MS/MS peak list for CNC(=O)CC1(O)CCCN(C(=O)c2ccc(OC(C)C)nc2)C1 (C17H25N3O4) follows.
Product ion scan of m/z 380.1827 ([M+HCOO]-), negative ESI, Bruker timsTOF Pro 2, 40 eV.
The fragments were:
strong (>30%): 201.066 [C11H9N2O2-] 261.125 [C14H17N2O3-]
medium (5-30%): 134.023 [C7H4NO2-] 217.062 [C11H9N2O3-] 217.066 218.068 218.073 219.076 [C11H11N2O3-]
weak (<5%): 121.016 162.042 218.078 243.113 [C14H15N2O2-]
